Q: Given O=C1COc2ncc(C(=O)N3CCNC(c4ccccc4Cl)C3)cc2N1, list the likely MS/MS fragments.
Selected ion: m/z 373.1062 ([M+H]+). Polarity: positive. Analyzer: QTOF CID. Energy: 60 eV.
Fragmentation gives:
66.0346 3
79.0294 44
93.0451 26
118.0645 2
121.0403 88
149.0356 71
177.0305 100
192.0768 2
220.0727 6
